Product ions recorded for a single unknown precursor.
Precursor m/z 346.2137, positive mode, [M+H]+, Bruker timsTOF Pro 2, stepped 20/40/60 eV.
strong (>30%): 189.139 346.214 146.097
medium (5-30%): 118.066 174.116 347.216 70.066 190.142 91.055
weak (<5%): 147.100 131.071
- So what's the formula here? C19H27N3O3
- Write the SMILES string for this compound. Cc1cccc(N2CCN(CCC(=O)N3CCCC3C(=O)O)CC2)c1
